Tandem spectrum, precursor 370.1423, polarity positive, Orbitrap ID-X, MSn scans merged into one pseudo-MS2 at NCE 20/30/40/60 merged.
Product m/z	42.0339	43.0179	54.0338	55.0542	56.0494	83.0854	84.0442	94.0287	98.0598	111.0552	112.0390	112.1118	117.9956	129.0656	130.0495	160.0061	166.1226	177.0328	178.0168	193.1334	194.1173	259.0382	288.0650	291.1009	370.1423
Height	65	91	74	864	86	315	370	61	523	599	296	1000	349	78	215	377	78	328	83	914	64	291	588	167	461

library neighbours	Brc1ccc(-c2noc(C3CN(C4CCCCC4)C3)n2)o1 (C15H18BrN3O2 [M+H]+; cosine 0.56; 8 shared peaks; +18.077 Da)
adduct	[M+H]+
candidate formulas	C10H24N7O4PS (+0.6 ppm), C13H21F2N3O7 (+0.7 ppm), C14H25F2N3O2S2 (-1.6 ppm), C16H23N3O5S (-2.2 ppm); 43 CHNOPSFCl formulas within 5 ppm
formula	C16H23N3O5S
precursor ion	C16H24N3O5S+
groups	amide, lactam, sulfonamide
smiles	Cc1noc(C)c1S(=O)(=O)NC(=O)C1CC(=O)N(C2CCCCC2)C1
